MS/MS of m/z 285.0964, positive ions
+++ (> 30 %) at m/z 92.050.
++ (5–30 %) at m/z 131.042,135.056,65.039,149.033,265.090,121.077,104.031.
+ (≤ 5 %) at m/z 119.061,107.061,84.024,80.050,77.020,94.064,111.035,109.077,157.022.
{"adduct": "[M+H]+", "formula": "C12H11F3N4O", "precursor_ion": "C12H12F3N4O+", "neutral_losses": "FH (hydrogen fluoride) to 265.090", "groups": "amide; pyridine; pyrazole; trifluoromethyl", "smiles": "n1c(C(F)(F)F)ccn1CC(=O)NCc1cccnc1", "instrument": "Bruker timsTOF Pro 2", "collision_energy": "40 eV", "ccs": "155.4"}
